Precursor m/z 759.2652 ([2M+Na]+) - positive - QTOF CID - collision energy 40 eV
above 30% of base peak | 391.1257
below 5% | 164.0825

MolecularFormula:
C20H20N2O5
MS2 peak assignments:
391.1257 C20H20N2NaO5+
